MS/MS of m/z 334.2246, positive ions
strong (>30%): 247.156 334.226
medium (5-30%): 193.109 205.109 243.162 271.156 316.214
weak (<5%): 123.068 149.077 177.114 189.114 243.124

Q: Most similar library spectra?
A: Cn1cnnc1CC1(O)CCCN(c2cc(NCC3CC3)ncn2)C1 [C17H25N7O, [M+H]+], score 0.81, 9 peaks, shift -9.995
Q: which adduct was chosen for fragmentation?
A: [M+H]+
Q: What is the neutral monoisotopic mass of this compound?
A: 333.2165
Q: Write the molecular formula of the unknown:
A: C17H27N5O2
Q: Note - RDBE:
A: 7
Q: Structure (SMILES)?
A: CN(C)C(=O)CC1(O)CCCN(c2cc(NCC3CC3)ncn2)C1
Q: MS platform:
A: Bruker timsTOF Pro 2
Q: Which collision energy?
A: 20/40/60 eV combined
Q: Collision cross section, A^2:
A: 183.9
